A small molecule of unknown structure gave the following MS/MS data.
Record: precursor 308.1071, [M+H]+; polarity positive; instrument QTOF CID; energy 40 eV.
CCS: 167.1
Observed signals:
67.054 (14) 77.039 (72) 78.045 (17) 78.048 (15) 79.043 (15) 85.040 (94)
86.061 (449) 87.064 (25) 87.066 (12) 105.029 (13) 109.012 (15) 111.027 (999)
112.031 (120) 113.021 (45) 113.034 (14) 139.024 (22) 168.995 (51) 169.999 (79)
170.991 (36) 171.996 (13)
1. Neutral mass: 307.0991
2. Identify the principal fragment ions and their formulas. 111.027 C6H7S+, 86.061 C4H8NO+, 85.040 C3H5N2O+
3. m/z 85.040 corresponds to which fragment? C3H5N2O+
4. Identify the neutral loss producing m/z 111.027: C8H11N3O3
5. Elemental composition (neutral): C14H17N3O3S
6. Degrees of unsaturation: 8
7. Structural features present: amide; morpholine; thiophene
8. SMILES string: c1(C(C)C(=O)N2CCOCC2c2nnc(C)o2)cccs1
9. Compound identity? 1-[3-(5-methyl-1,3,4-oxadiazol-2-yl)morpholin-4-yl]-2-(thiophen-2-yl)propan-1-one
